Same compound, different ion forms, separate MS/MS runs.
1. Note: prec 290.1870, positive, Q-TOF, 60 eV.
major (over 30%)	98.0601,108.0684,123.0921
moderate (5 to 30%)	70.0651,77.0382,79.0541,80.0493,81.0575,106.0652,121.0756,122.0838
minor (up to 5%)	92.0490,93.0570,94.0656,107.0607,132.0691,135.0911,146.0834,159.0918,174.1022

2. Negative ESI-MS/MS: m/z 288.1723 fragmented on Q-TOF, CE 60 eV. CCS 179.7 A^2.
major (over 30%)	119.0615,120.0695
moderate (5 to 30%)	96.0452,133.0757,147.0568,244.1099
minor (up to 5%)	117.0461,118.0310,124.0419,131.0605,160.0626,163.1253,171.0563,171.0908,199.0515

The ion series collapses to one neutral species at 289.1797 from 290.1870 as [M+H]+, 289.1796 from 288.1723 as [M-H]-.
What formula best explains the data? C16H23N3O2. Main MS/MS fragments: from the [M+H]+ precursor, 123.0921 C7H11N2+, 122.0838 C7H10N2+, 106.0652 C7H8N+, 98.0601 C5H8NO+, 70.0651 C4H8N+. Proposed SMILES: CC(C)N(C)c1cccc(NC(=O)C2CCCC(=O)N2)c1.
